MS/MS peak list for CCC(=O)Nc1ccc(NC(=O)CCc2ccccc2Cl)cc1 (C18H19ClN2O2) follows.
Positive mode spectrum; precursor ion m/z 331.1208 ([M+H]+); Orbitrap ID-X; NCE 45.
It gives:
above 30% of base peak: 109.0757 [C6H9N2+] / 139.0307 [C8H8Cl+] / 165.1022 [C9H13N2O+]
5-30%: 57.0332 [C3H5O+] / 107.0601 [C6H7N2+] / 125.0150 [C7H6Cl+] / 150.0785 [C8H10N2O+] / 275.0955 [C15H16ClN2O+] / 331.1219 [C18H20ClN2O2+]
below 5%: 92.0490 [C6H6N+] / 103.0539 [C8H7+] / 106.0648 [C7H8N+] / 108.0679 [C6H8N2+] / 110.0597 / 147.0916 [C9H11N2+] / 313.1113
